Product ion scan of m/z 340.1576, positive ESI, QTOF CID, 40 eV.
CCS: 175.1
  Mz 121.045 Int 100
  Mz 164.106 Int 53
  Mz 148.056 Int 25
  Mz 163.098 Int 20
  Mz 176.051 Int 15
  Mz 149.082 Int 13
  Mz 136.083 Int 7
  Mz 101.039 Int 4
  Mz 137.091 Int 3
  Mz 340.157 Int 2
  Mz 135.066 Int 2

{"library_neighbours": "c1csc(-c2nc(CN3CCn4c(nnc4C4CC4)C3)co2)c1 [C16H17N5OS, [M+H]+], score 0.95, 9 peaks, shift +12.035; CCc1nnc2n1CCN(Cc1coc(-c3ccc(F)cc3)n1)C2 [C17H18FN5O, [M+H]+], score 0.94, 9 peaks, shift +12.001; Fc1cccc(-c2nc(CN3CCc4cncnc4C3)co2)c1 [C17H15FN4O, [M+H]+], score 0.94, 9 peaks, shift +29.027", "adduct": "[M+H]+", "candidate_formulas": "C18H18FN5O (+2.3 ppm), C14H23F2NO6 (+2.9 ppm), C13H21N7O2S (+7.6 ppm); 41 CHNOPSFCl formulas within 10 ppm", "formula": "C18H18FN5O", "precursor_ion": "C18H19FN5O+", "fragments": "176.051 C10H7FNO+; 163.098 C8H11N4+; 148.056 C9H7FN+", "name": "4-({3-cyclopropyl-5H,6H,7H,8H-[1,2,4]triazolo[4,3-a]pyrazin-7-yl}methyl)-2-(4-fluorophenyl)-1,3-oxazole", "smiles": "Fc1ccc(-c2nc(CN3CCn4c(nnc4C4CC4)C3)co2)cc1"}
